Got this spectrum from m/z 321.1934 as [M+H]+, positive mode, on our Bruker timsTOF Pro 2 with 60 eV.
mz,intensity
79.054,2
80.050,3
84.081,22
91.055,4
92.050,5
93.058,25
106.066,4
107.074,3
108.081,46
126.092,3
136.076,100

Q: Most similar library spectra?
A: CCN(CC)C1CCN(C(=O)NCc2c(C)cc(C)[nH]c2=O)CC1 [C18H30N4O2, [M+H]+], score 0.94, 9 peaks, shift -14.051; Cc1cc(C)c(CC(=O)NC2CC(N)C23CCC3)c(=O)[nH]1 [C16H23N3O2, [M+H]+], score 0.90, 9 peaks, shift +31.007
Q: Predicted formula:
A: C16H24N4O3
Q: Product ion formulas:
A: 136.076 C8H10NO+, 108.081 C7H10N+, 93.058 C6H7N+, 92.050 C6H6N+, 84.081 C5H10N+
Q: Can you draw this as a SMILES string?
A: CC(=O)NC1CCCN(C(=O)NCc2c(C)cc(C)[nH]c2=O)C1
